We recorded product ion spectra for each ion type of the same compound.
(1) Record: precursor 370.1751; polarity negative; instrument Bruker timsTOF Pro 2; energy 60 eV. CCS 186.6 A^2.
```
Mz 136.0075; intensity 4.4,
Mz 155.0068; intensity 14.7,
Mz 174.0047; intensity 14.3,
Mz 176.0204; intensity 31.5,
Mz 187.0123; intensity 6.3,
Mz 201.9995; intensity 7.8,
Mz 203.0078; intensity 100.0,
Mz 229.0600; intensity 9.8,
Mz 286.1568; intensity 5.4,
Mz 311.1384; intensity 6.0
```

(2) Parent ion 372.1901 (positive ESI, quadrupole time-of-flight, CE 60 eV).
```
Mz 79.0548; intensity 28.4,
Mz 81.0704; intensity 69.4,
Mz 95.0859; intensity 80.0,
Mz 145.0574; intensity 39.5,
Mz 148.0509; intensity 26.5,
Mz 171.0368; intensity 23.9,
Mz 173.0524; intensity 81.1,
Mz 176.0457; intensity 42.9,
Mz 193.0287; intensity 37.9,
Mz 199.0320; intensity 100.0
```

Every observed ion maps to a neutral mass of 371.1824 from 370.1751 as [M-H]-; 371.1828 from 372.1901 as [M+H]+.
Candidate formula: C18H24F3N3O2. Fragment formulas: from the [M-H]- precursor, 229.0600 C10H8F3N2O-; 203.0078 C7H2F3N2O2-; 176.0204 C6H3F3N2O-; 174.0047 C6HF3N2O-; 155.0068 C6HF2N2O-. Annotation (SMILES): c1(OC)ccc(NC(=O)N2CCCC2C2CCCCC2)c(C(F)(F)F)n1.
